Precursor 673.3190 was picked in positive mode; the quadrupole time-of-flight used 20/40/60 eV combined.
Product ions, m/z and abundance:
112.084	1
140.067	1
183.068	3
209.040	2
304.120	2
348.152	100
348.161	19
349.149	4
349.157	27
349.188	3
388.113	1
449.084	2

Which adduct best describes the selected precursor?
[2M+Na]+
Anyone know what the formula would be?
C16H19N7O
Assign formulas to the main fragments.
348.152 C16H19N7NaO+
Identity:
3-[1-(1,5-dimethyl-1H-pyrazol-4-yl)ethyl]-1-[6-(1H-pyrazol-1-yl)pyridin-3-yl]urea
Tentative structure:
c1ccn(-c2ccc(NC(=O)NC(C)c3cnn(C)c3C)cn2)n1
